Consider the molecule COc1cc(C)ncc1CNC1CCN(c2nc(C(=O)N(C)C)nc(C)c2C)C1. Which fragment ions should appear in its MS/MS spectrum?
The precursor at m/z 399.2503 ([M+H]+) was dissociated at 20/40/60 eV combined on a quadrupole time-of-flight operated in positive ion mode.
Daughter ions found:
# MZ, Rel. Int.
77.039, 19
79.054, 13
106.065, 56
136.076, 66
163.098, 5
174.103, 3
191.130, 2
219.124, 2
247.155, 4
262.167, 3
264.182, 16
399.251, 100
CCS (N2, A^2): 191.3
